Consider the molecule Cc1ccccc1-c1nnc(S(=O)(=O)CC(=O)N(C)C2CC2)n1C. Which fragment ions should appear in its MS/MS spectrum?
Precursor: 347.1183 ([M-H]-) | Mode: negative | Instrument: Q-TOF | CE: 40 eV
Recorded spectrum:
mz,intensity
90.001,21
184.087,55
188.082,61
212.083,20
214.062,25
229.085,25
236.051,52
276.045,100
